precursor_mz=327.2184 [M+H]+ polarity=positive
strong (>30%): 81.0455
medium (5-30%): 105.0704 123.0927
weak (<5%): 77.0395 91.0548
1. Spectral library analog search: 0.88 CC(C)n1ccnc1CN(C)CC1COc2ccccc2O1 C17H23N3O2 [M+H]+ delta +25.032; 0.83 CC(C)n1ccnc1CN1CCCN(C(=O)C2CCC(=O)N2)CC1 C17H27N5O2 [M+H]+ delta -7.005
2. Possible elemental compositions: C19H26N4O (+1.4 ppm), C19H34S2 (+2.9 ppm), C9H27FN10S (-4.2 ppm), C14H26F4N4 (+5.4 ppm); 21 CHNOPSFCl formulas within 10 ppm
3. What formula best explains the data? C19H26N4O
4. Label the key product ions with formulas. 123.0927 C7H11N2+, 105.0704 C8H9+, 81.0455 C4H5N2+
5. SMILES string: CC(C)n1ccc(CN2CCCNC(=O)C2Cc2ccccc2)n1
6. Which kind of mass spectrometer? Bruker timsTOF Pro 2
7. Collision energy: 60 eV
8. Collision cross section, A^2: 176.2
